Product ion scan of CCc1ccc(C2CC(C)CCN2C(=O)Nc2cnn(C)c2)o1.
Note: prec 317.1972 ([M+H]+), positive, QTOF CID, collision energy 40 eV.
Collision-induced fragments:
69.0449: 0.024, 81.0449: 0.058, 82.0528: 0.028, 96.0560: 0.024, 97.0400: 0.025, 98.0967: 0.055, 109.0652: 0.058, 124.0510: 1.000, 177.1282: 0.021
Ion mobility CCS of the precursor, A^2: 184.5
